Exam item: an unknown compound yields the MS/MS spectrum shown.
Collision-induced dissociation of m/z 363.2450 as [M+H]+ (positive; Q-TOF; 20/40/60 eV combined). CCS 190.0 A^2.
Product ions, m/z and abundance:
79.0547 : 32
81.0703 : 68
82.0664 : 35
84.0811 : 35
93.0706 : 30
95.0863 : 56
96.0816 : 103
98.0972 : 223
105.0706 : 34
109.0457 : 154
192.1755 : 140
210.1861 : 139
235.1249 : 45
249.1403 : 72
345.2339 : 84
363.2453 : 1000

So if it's [M+H]+, the molecule itself is 363.2450 - 1.0073 = 362.2377 Da.
10 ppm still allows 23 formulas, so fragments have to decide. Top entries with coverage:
C21H31FN2O2 +2.1 ppm, 100%
C24H30N2O +5.3 ppm, 88%
C14H28F2N8O +6.4 ppm, 91%
Taking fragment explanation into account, C21H31FN2O2 ranks highest (+2.1 ppm; RDBE 7).
Fragment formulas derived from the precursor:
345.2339 C21H30FN2O+, loss of water (H2O)
249.1403 C14H18FN2O+, loss of C7H14O
235.1249 C13H16FN2O+, loss of C8H16O
210.1861 C13H24NO+, loss of C8H8FNO
109.0457 C7H6F+, loss of C14H26N2O2; fluorobenzyl
98.0972 C6H12N+, loss of C15H20FNO2
96.0816 C6H10N+, loss of C15H22FNO2
95.0863 C7H11+, loss of C14H21FN2O2
81.0703 C6H9+, loss of C15H23FN2O2
Pieces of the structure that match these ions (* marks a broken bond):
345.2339 *C1CCC(C)CC1C1CCCCN1CC(=O)NCc1ccccc1F
249.1403 *C1CCCCN1CC(=O)NCc1ccccc1F
235.1249 *CCCCN(*)CC(=O)NCc1ccccc1F
210.1861 *CN1CCCCC1C1CC(C)CCC1O
The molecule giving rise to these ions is CC1CCC(O)C(C2CCCCN2CC(=O)NCc2ccccc2F)C1 (C21H31FN2O2).
